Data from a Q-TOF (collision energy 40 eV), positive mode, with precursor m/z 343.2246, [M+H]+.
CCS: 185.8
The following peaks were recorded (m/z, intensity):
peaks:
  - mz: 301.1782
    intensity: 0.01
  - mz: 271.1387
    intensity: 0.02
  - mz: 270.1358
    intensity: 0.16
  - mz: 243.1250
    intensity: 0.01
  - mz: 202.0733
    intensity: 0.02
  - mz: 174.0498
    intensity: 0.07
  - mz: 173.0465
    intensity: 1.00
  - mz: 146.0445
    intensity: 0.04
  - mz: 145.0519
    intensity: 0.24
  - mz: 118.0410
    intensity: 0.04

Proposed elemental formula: C18H26N6O
Write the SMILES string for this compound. CC(C)N(C)CC1CCN(C(=O)c2ccnc(-n3cncn3)c2)CC1
Can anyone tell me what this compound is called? methyl(propan-2-yl)({1-[2-(1H-1,2,4-triazol-1-yl)pyridine-4-carbonyl]piperidin-4-yl}methyl)amine
